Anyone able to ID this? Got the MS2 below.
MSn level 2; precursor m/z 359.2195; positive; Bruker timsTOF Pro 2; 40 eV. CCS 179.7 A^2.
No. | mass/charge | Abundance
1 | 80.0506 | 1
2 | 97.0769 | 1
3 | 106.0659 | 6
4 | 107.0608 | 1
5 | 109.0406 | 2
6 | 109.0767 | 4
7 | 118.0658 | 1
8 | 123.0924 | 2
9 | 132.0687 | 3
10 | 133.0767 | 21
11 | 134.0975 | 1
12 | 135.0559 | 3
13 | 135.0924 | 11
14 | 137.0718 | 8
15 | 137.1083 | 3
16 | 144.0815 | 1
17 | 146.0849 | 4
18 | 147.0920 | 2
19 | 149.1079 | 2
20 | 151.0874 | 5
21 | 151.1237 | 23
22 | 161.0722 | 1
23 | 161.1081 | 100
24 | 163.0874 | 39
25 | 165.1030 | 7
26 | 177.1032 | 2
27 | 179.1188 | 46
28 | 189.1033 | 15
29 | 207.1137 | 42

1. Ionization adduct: [M+H]+
2. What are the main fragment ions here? 207.1137 C11H15N2O2+, 179.1188 C10H15N2O+, 163.0874 C9H11N2O+, 161.1081 C10H13N2+, 151.1237 C9H15N2+
3. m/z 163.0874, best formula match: C9H11N2O+
4. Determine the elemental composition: C18H26N6O2
5. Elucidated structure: CCn1cc(C(=O)N2CCCC(n3cncn3)C2)c(C2CCOCC2)n1
6. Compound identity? 1-[1-ethyl-3-(oxan-4-yl)-1H-pyrazole-4-carbonyl]-3-(1H-1,2,4-triazol-1-yl)piperidine
